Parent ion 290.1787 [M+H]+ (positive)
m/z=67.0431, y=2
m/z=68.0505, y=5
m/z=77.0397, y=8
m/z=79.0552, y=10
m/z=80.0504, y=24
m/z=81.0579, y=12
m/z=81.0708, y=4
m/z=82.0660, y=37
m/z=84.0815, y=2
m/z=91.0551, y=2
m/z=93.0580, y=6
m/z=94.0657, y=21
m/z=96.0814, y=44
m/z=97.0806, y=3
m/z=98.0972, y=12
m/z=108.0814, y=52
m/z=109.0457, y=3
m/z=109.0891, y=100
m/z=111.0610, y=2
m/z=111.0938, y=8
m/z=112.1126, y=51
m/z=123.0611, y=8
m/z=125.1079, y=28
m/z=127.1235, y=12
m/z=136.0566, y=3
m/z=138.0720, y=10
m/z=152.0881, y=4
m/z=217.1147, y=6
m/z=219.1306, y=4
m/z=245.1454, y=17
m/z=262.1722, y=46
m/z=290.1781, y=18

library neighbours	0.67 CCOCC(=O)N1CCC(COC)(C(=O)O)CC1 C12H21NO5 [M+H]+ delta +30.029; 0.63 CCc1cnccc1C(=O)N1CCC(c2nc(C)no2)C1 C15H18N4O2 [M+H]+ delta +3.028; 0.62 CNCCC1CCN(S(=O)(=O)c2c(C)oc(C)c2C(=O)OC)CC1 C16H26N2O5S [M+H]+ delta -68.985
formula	C15H20FN5
precursor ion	C15H21FN5+
diagnostic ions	109.0457 = fluorobenzyl; 77.0397 = phenyl
smiles	Cc1cc(-c2nnn(CCC3CCNCC3)n2)ccc1F
instrument	Bruker timsTOF Pro 2
collision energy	stepped 20/40/60 eV
